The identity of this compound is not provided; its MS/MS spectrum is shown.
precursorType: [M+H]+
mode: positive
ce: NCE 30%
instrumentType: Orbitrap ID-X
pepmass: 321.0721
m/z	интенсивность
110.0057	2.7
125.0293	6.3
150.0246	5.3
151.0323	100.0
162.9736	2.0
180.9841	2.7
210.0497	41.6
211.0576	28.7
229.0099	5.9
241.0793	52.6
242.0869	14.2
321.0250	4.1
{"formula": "C15H16N2O2S2", "smiles": "c1cccc(C2CC(c3cccs3)=NN2S(C)(=O)=O)c1C"}
